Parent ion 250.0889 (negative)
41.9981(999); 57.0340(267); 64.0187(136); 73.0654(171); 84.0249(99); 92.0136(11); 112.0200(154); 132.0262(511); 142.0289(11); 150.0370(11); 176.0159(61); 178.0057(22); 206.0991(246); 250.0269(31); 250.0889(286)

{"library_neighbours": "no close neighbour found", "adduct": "[M-H]-", "neutral_mass": "251.0969", "candidate_formulas": "C6H14FN7OS (-1.1 ppm), C13H14FNO3 (+1.6 ppm), C10H15F2NO4 (-2.9 ppm), C8H18ClN5S (-3.9 ppm); 7 CHNOPSFCl formulas within 5 ppm", "formula": "C10H15F2NO4", "neutral_losses": "CO2 (carbon dioxide) to 206.0991", "smiles": "CC(C)(C)OC(=O)NCC1C(C(=O)O)C1(F)F", "instrument": "Orbitrap ID-X", "collision_energy": "stepped or merged NCE 15/20/30/60"}
